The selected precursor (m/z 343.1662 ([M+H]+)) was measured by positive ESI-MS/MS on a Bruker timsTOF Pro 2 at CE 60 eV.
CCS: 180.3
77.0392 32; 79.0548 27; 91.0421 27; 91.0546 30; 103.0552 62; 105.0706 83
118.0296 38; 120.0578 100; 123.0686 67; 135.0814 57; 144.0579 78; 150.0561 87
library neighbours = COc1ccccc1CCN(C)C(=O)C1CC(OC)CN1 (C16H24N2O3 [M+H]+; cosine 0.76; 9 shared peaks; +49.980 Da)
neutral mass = 342.1580
candidate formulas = C19H22N2O4 (+2.8 ppm), C19H22F4O (-5.1 ppm), C9H21ClF2N10 (-5.3 ppm), C16H26N2O4S (-7.0 ppm), C14H20F2N6O2 (-7.8 ppm); 57 CHNOPSFCl formulas within 10 ppm
formula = C19H22N2O4
fragments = 150.0561 C8H8NO2+; 144.0579 C10H8O+; 135.0814 C9H11O+; 123.0686 C7H9NO+; 120.0578 C8H8O+; 118.0296 C7H4NO+; 105.0706 C8H9+; 103.0552 C8H7+
diagnostic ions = 91.0546 = benzyl/tropylium, 77.0392 = phenyl
groups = amide, alcohol, methoxy, benzene ring, pyridine, pyrrolidine
smiles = COc1ccc(CC(=O)N2CC(O)CC2c2cccc(OC)c2)nc1
